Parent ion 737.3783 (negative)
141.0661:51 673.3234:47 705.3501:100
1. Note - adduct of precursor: [M-H]-
2. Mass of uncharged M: 738.3853
3. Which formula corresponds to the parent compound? C40H50N8O6
4. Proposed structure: COC(=O)NC(C(=O)N1CCCC1c1ncc(-c2ccc(-c3ccc(-c4cnc(C5CCCN5C(=O)C(NC(=O)OC)C(C)C)[nH]4)cc3)cc2)[nH]1)C(C)C
5. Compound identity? Daclatasvir
6. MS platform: Orbitrap ID-X
7. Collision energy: NCE 20%
